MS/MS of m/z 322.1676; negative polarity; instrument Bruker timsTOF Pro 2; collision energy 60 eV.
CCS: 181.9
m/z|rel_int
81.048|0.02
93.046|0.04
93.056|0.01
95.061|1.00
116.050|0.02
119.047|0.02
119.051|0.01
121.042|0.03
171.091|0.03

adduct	[M-H]-
neutral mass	323.1746
candidate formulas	C18H21N5O (+0.8 ppm), C14H29NO5S (-5.5 ppm), C14H27ClFN3O2 (-8.4 ppm), C15H25N5OS (-9.6 ppm), C15H31ClNO2P (-10.0 ppm); 23 CHNOPSFCl formulas within 10 ppm
formula	C18H21N5O
rdbe	11
smiles	Cc1cc(C)n(-c2ccccc2CNC(=O)Cc2cc(C)[nH]n2)n1
